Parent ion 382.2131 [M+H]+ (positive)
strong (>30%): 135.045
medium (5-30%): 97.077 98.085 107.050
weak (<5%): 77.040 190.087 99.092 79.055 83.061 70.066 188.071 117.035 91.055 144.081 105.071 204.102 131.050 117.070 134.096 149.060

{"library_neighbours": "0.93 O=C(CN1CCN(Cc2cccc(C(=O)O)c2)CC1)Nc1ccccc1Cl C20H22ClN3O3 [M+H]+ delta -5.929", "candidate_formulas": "C22H27N3O3 (+1.5 ppm), C19H31ClF3NO (+3.1 ppm), C27H27NO (-9.0 ppm), C19H29ClFN5 (-9.8 ppm); 51 CHNOPSFCl formulas within 10 ppm", "formula": "C22H27N3O3", "fragments": "190.087 C11H12NO2+; 135.045 C8H7O2+; 107.050 C7H7O+; 99.092 C5H11N2+; 98.085 C5H10N2+; 97.077 C5H9N2+; 77.040 C6H5+", "smiles": "Cc1cccc(C)c1NC(=O)CN1CCN(Cc2cccc(C(=O)O)c2)CC1", "instrument": "Bruker timsTOF Pro 2", "collision_energy": "60 eV", "ccs": "189.9"}
